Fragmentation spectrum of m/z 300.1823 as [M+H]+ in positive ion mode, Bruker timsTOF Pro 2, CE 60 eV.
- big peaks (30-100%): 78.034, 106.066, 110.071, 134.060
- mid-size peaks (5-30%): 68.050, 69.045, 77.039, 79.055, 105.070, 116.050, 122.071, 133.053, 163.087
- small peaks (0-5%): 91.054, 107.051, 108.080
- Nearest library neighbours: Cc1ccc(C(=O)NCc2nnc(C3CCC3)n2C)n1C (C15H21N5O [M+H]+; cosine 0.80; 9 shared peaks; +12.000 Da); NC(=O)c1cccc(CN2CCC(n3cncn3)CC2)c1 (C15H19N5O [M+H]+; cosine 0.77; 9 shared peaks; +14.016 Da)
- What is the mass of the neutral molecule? 299.1746
- Which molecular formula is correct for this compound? C16H21N5O
- What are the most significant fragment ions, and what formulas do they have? 134.060 C8H8NO+; 110.071 C5H8N3+; 106.066 C7H8N+
- Tentative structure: C(=O)(NCc1nnc(C2CCC2)n1C)c1ccncc1CC
